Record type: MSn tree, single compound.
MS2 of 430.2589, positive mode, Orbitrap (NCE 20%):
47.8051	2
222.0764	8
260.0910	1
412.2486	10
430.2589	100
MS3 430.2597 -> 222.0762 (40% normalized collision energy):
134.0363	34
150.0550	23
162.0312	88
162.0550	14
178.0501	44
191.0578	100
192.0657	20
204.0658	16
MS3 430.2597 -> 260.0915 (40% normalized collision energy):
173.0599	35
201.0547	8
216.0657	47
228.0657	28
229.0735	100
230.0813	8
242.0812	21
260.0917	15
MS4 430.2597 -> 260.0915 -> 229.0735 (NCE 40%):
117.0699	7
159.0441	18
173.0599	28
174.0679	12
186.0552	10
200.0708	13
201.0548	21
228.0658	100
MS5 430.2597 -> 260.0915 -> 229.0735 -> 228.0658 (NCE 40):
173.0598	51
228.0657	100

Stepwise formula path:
C25H36NO5+ -(C14H24O)-> C11H12NO4+
C25H36NO5+ -(C11H22O)-> C14H14NO4+ -(CH3O)-> C13H11NO3+ -(H)-> C13H10NO3+
1. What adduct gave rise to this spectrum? [M+H]+
2. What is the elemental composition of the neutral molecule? C25H35NO5
3. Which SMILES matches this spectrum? CC1CCC2C(C)(C)C(O)CCC2(C)C12Cc1c(O)cc3c(c1O2)CN(CCO)C3=O
4. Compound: Stachybotramide
5. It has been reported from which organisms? Stachybotrys cylindrospora, Stachybotrys chartarum
